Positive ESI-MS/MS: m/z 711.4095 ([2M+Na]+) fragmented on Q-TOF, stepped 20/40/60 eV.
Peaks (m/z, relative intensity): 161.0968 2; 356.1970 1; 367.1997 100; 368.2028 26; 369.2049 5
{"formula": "C20H28N2O3", "fragments": "367.1997 C20H28N2NaO3+", "groups": "amide; benzene ring", "smiles": "CN(C(=O)c1ccccc1NC(=O)C1CCOCC1)C1CCCCC1"}
